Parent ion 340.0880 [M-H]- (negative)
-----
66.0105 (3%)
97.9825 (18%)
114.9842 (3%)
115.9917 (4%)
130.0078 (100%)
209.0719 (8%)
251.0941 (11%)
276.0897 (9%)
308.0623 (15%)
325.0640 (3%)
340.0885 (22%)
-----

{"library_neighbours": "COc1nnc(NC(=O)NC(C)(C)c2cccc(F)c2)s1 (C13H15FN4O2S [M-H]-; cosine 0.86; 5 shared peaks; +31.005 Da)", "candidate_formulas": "C11H18F3N5S2 (-0.9 ppm), C16H15N5O2S (+1.8 ppm), C8H11F4N9O2 (-5.6 ppm), C16H12FN5O3 (+8.4 ppm), C14H14F3N5S (+9.0 ppm); 81 CHNOPSFCl formulas within 10 ppm", "formula": "C16H15N5O2S", "precursor_ion": "C16H14N5O2S-", "groups": "methoxy, urea, benzene ring, pyridine", "smiles": "COc1nnc(NC(=O)NC(c2ccccc2)c2ccncc2)s1", "instrument": "Bruker timsTOF Pro 2", "collision_energy": "20 eV", "ccs": "187.5"}
